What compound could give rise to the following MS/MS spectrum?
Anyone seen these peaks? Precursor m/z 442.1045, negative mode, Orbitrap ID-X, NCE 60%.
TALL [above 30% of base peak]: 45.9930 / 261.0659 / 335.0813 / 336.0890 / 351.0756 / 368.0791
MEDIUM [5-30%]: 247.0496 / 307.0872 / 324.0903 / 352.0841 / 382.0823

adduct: [M-H]-
formula: C24H17N3O6
smiles: COc1ccc2nc(C=Cc3cccc([N+](=O)[O-])c3)n(-c3ccc(C(=O)O)cc3)c(=O)c2c1
name: QNZ46
